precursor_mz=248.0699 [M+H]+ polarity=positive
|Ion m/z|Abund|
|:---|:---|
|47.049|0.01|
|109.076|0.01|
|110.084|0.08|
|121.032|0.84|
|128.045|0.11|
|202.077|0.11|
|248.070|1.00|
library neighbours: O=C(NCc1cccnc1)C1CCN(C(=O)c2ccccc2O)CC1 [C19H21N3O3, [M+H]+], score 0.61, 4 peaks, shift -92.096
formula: C8H13N3O4S
class: Imidazoles
smiles: Cc1ncc([N+](=O)[O-])n1CCS(=O)(=O)CC
name: tinidazole
instrument: Orbitrap ID-X
collision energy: 20% (normalized)
